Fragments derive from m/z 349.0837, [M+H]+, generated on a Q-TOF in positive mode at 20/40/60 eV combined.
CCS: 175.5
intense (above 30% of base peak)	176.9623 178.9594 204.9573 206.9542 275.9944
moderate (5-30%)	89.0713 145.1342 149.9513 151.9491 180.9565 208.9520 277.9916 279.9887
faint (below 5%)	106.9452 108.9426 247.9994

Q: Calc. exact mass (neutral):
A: 348.0756
Q: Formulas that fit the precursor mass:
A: C10H19Cl2FN4O4 (-0.9 ppm), C9H10F6N6O2 (-1.5 ppm), C13H18Cl2N4O3 (+2.4 ppm), C16H14ClFN4O2 (-7.2 ppm), C21H13FO4 (-9.7 ppm); 118 CHNOPSFCl formulas within 10 ppm
Q: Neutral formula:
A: C13H18Cl2N4O3
Q: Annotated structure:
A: CN(CC(=O)NC(C)(C)C)C(=O)Cn1ncc(Cl)c(Cl)c1=O
Q: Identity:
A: N-tert-butyl-2-[2-(4,5-dichloro-6-oxo-1,6-dihydropyridazin-1-yl)-N-methylacetamido]acetamide
